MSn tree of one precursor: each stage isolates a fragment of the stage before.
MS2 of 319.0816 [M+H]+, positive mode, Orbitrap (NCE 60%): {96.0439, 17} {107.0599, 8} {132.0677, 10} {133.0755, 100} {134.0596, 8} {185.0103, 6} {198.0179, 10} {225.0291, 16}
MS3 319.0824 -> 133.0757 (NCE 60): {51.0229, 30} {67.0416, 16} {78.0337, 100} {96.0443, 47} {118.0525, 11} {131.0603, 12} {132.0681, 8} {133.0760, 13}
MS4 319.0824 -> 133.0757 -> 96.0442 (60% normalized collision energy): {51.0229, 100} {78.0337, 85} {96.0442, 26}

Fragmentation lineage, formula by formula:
C15H13F2N4S+ -(C7H4F2N2S)-> C8H9N2+
Empirical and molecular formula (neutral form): C15H12F2N4S. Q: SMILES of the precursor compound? Fc1cc(F)c2nc(NC3CN(c4ccccn4)C3)sc2c1.
